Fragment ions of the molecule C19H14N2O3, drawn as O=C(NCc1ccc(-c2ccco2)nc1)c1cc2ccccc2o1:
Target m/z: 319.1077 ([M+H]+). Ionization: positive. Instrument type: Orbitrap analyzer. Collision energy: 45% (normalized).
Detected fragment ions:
**STRONG (over 30%)** 158.0599 [C10H8NO+]	319.1074 [C19H15N2O3+]
**MEDIUM (5 to 30%)** 130.0650 [C9H8N+]	145.0283 [C9H5O2+]	301.0970 [C19H13N2O2+]
**WEAK (up to 5%)** 94.0650 [C6H8N+]	122.0837	146.0964	148.1119	159.0677 [C10H9NO+]	173.0711 [C10H9N2O+]	174.0787 [C10H10N2O+]	201.0658 [C11H9N2O2+]	273.1024 [C18H13N2O+]	291.1126 [C18H15N2O2+]
